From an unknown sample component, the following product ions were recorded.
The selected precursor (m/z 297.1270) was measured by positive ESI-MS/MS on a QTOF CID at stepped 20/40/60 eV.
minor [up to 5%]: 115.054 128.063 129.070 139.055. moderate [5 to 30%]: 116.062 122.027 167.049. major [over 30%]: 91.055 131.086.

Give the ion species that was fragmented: [M+H]+. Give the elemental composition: C14H20N2O3S. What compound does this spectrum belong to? 2-methanesulfonamido-N-(2-methyl-2,3-dihydro-1H-inden-1-yl)propanamide. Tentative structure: CC(NS(C)(=O)=O)C(=O)NC1c2ccccc2CC1C.
